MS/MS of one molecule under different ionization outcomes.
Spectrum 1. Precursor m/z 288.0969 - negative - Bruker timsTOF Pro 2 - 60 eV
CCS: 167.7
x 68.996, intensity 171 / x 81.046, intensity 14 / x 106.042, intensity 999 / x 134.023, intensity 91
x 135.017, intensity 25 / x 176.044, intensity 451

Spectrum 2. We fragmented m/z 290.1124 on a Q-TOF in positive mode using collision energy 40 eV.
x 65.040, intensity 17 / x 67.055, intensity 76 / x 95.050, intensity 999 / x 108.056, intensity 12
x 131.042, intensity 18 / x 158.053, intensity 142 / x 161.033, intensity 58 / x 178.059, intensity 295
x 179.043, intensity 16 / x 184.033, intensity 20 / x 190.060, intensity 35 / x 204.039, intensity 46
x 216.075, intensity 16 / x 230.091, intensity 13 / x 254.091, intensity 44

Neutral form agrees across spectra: 289.1042 from 288.0969 as [M-H]-; 289.1051 from 290.1124 as [M+H]+.
Formula: C12H14F3N3O2
Which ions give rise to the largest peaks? from the [M-H]- precursor, 176.044 C6H5F3N3-; 106.042 C5H4N3-; 68.996 CF3-
Give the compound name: rac-(1R,2S)-2-{[4-methyl-6-(trifluoromethyl)pyrimidin-2-yl]amino}cyclopentane-1-carboxylic acid
Annotated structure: Cc1cc(C(F)(F)F)nc(NC2CCCC2C(=O)O)n1
